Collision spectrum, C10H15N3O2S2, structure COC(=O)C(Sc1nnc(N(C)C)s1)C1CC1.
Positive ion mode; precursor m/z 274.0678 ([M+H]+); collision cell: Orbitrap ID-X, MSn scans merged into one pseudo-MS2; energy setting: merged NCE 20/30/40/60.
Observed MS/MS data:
mz[53.038]=1.00 C4H5+|mz[113.060]=0.97 C6H9O2+|mz[81.033]=0.90 C5H5O+|mz[162.016]=0.72 C4H8N3S2+|mz[242.043]=0.52 C9H12N3OS2+|mz[274.069]=0.35 C10H16N3O2S2+|mz[71.049]=0.30 C4H7O+|mz[71.060]=0.24|mz[88.021]=0.24|mz[55.054]=0.13 C4H7+
mz[85.065]=0.12 C5H9O+|mz[44.049]=0.08 C2H6N+|mz[104.040]=0.08|mz[70.052]=0.08|mz[76.021]=0.07|mz[188.032]=0.05 C6H10N3S2+
